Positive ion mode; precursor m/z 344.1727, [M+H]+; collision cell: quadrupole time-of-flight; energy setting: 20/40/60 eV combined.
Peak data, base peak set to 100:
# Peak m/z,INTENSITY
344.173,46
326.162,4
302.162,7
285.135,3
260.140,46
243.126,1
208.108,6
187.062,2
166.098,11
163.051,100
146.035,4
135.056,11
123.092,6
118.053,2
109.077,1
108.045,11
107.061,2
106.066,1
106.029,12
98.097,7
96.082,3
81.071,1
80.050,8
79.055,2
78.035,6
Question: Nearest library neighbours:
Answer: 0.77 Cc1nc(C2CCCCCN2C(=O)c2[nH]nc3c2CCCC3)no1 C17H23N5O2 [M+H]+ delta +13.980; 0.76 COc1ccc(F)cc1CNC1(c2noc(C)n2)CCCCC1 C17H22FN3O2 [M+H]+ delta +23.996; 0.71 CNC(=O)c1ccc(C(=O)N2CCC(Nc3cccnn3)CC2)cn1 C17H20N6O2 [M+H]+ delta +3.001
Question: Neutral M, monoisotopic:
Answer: 343.1644
Question: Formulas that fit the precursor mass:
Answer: C16H29Cl2F2N (+2.7 ppm), C17H21N5O3 (+2.9 ppm), C17H24ClF2N3 (+8.0 ppm), C14H23ClFN7 (-9.7 ppm); 42 CHNOPSFCl formulas within 10 ppm
Question: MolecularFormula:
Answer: C17H21N5O3
Question: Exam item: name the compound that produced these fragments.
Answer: N-methyl-5-[2-(5-methyl-1,2,4-oxadiazol-3-yl)azepane-1-carbonyl]pyridine-2-carboxamide
Question: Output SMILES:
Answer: CNC(=O)c1ccc(C(=O)N2CCCCCC2c2noc(C)n2)cn1
